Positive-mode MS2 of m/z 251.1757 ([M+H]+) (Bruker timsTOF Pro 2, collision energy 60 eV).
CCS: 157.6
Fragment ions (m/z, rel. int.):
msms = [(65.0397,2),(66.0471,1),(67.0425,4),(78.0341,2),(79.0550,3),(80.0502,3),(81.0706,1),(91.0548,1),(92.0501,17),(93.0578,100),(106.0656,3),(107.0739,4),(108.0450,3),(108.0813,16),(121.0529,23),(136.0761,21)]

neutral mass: 250.1681
precursor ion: C14H23N2O2+
fragments: 136.0761 C8H10NO+; 121.0529 C7H7NO+; 93.0578 C6H7N+
formula: C14H22N2O2
rdbe: 5
groups: amide, methoxy
smiles: CCc1c(C(=O)NC2CCC2COC)ccn1C
name: 2-ethyl-N-[(1R,2S)-2-(methoxymethyl)cyclobutyl]-1-methyl-1H-pyrrole-3-carboxamide
